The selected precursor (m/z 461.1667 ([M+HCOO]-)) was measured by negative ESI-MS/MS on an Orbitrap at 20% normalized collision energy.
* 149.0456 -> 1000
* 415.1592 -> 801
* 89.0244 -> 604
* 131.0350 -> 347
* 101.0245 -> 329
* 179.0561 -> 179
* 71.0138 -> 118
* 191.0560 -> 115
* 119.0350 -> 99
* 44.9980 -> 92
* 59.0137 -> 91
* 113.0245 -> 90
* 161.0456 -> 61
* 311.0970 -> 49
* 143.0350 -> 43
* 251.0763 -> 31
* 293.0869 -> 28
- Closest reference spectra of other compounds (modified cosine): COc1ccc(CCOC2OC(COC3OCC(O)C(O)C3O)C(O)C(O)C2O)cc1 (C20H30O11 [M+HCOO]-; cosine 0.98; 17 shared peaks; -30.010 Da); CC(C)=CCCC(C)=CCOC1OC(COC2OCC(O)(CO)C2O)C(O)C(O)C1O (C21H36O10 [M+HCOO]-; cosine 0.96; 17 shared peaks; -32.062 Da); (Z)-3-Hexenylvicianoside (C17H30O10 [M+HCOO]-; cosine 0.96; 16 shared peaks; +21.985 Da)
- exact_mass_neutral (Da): 416.1682
- Formula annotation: C19H28O10
- Which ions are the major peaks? 415.1592 C19H27O10-; 191.0560 C7H11O6-; 179.0561 C6H11O6-; 149.0456 C5H9O5-; 131.0350 C5H7O4-; 101.0245 C4H5O3-; 89.0244 C3H5O3-; 71.0138 C3H3O2-
- Do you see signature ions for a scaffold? 113.0245 = hexuronic-acid or hexose ring fragment; 59.0137 = acetate or sugar cross-ring ion
- Degree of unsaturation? 6
- To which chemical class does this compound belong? Organooxygen compounds / Carbohydrates and carbohydrate conjugates
- Compound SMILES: OCC1OC(OCCc2ccccc2)C(OC2OCC(O)C(O)C2O)C(O)C1O
